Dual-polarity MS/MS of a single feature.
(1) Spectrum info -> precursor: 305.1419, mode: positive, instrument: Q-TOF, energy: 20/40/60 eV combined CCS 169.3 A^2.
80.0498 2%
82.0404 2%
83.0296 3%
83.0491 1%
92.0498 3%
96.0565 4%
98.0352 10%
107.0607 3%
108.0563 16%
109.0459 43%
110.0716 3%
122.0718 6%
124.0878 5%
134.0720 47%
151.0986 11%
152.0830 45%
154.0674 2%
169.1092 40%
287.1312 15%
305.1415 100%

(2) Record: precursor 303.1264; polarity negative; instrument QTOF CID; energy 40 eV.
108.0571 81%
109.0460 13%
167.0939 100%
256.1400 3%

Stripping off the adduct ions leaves 304.1346 from 305.1419 as [M+H]+, 304.1337 from 303.1264 as [M-H]-.
Formula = C15H17FN4O2
Fragments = from the [M-H]- precursor, 167.0939 C7H11N4O-, 109.0460 C7H6F-, 108.0571 C5H6N3-
Smiles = O=C(Cc1ccccc1F)NCC1CCC(c2ncn[nH]2)O1
